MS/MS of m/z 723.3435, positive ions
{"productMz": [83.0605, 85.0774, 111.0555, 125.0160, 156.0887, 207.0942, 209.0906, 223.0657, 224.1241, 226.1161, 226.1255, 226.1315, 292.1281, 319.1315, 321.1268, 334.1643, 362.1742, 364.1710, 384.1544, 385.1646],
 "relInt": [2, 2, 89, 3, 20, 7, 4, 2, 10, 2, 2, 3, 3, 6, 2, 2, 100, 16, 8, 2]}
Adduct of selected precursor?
[2M+H]+
What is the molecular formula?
C18H24ClN5O
Identify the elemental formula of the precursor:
C36H49Cl2N10O2+
Main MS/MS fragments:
362.1742 C18H25ClN5O+; 207.0942 C13H16Cl+; 156.0887 C5H10N5O+
Notable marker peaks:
125.0160 = chlorobenzyl
Please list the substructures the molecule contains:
amide; primary amine; benzene ring; aryl chloride
Compound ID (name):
1-(2-aminoethyl)-N-{[1-(4-chlorophenyl)cyclohexyl]methyl}-1H-1,2,3-triazole-4-carboxamide
2D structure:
NCCn1cc(C(=O)NCC2(c3ccc(Cl)cc3)CCCCC2)nn1
Which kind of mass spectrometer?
Bruker timsTOF Pro 2
Collision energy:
40 eV
Collision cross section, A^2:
259.8
